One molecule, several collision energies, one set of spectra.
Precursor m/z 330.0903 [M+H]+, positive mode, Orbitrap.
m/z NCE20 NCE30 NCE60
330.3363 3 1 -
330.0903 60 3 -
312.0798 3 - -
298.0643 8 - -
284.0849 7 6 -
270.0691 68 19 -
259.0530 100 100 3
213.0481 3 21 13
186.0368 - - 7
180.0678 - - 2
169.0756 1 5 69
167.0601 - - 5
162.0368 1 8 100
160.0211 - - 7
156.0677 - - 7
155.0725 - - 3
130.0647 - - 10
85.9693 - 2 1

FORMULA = C16H15N3O3S
SMILES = COC(=O)CNC(=O)c1csc(-c2cc3ccccc3n2C)n1
